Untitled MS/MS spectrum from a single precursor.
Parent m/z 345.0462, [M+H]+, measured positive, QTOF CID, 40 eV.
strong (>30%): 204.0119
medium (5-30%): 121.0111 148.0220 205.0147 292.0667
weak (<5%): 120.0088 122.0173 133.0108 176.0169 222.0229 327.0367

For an [M+H]+ ion, the uncharged species has mass 345.0462 - 1.0073 = 344.0389 Da.
Searched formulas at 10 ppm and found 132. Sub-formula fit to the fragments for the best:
C8H15ClFN6O2PS +0.5 ppm, 100%
C17H13ClN2O2S +0.9 ppm, 100%
C14H8N4O7 -1.1 ppm, 96%
C10H4F4N8O2 -1.2 ppm, 96%
C14H14ClFN2O3S -2.5 ppm, 100%
Equal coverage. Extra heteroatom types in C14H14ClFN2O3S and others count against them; C17H13ClN2O2S stands (+0.9 ppm, RDBE 12).
Annotated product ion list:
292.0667 C17H12N2OS+, loss of ClH2O
204.0119 C10H6NO2S+, loss of C7H8ClN
148.0220 C8H6NS+, loss of C9H8ClNO2
For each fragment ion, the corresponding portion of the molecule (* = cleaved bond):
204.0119 *C(=O)c1ccc(-c2cccs2)[nH]c1=O
Taken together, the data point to Cc1cc(Cl)ccc1NC(=O)c1ccc(-c2cccs2)[nH]c1=O (C17H13ClN2O2S).
